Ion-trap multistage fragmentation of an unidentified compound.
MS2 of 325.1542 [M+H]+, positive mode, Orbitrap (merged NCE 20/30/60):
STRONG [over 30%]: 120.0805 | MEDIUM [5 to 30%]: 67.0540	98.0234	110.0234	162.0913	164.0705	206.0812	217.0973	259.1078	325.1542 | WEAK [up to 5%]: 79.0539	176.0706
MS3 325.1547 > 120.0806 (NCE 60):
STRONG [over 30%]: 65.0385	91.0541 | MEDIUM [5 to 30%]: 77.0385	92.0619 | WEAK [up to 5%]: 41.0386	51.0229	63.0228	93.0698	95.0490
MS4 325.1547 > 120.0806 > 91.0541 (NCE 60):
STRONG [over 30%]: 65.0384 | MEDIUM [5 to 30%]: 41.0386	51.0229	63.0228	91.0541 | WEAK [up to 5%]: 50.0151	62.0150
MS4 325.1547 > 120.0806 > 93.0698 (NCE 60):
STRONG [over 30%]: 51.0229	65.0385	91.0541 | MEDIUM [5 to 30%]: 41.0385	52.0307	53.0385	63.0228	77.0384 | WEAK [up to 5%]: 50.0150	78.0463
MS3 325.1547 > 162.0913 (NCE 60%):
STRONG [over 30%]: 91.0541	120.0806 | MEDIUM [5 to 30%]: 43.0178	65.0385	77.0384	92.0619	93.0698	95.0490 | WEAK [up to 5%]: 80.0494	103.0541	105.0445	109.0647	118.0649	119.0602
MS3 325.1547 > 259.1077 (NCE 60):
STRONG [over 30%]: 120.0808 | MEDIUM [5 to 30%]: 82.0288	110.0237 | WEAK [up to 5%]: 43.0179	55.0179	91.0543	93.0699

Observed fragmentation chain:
C19H21N2O3+ -(C11H11NO3)-> C8H10N+ -(CH3N)-> C7H7+
C19H21N2O3+ -(C11H11NO3)-> C8H10N+ -(CHN)-> C7H9+
C19H21N2O3+ -(C9H9NO2)-> C10H12NO+
C19H21N2O3+ -(C5H6)-> C14H15N2O3+
Question: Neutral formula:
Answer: C19H20N2O3
Question: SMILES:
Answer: CC(=O)N(CN1C(=O)C2C3C=CC(C3)C2C1=O)c1ccc(C)cc1
